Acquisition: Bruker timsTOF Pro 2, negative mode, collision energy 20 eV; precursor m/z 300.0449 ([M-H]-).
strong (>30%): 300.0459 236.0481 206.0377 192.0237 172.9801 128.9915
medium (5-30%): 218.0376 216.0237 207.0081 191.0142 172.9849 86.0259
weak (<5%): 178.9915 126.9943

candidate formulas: C13H13ClFNO4 (+1.5 ppm), C9H11F4N3O2S (+4.5 ppm), C14H8FN3O4 (+7.6 ppm), C7H11F3N5O3P (-9.9 ppm); 55 CHNOPSFCl formulas within 10 ppm
formula: C13H13ClFNO4
groups: carboxylic acid, amide, benzene ring, morpholine, aryl fluoride, aryl chloride
smiles: O=C(O)CC1CN(C(=O)c2cc(Cl)ccc2F)CCO1
